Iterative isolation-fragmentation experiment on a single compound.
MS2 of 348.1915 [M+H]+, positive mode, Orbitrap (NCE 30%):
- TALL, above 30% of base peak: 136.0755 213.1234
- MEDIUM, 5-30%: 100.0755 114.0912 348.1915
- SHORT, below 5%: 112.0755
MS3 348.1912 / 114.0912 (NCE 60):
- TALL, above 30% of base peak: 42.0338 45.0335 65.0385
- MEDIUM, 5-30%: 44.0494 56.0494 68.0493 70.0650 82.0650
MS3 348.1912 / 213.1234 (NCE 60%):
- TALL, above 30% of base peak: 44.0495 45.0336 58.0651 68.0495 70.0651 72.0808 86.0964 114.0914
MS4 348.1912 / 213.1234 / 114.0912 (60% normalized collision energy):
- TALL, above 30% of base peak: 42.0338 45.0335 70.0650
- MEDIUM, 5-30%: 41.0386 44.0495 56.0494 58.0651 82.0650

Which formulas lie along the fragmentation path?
C18H26N3O4+, minus C12H14N2O3 gives C6H12NO+
C18H26N3O4+, minus C8H9NO gives C10H17N2O3+, minus C4H5NO2 gives C6H12NO+
Suggest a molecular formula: C18H25N3O4. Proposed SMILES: COc1ccccc1N1CC(C(=O)NCC2CN(C)CCO2)CC1=O.
